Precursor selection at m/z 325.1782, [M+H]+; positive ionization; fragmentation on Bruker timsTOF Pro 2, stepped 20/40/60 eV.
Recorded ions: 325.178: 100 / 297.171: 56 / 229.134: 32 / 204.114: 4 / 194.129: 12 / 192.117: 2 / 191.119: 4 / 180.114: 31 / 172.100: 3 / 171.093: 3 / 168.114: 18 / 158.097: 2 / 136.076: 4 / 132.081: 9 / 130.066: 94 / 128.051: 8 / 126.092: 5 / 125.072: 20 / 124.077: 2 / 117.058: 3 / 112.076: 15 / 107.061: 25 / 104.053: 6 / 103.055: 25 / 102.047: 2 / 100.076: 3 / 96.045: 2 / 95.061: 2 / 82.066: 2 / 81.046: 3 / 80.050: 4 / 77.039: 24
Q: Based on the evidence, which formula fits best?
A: C17H20N6O
Q: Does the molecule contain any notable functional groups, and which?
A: tertiary amine; benzene ring; morpholine; pyrazole
Q: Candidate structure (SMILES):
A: c1ccc(-n2cc(CN3CCOC(Cn4cccn4)C3)nn2)cc1
